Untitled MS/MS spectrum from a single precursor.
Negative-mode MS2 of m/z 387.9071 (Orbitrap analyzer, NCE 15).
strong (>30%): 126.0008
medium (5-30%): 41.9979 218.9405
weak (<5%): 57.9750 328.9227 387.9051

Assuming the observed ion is [M-H]-, M is 387.9071 + 1.0073 = 388.9144 Da.
Allowing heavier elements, C11H8IN3OS2 fits at -2.5 ppm (RDBE 9).
Identify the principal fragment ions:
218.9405 C5H4IN2-, loss of C6H3NOS2
126.0008 C5H4NOS-, loss of C6H3IN2S
57.9750 CNS-, loss of C10H7IN2OS
41.9979 CNO-, loss of C10H7IN2S2; cyanate
For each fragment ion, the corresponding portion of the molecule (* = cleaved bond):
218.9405 *Nc1ccc(I)cn1
126.0008 *NC(=O)c1cccs1
Hence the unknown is O=C(NC(=S)Nc1ccc(I)cn1)c1cccs1, corresponding to C11H8IN3OS2.
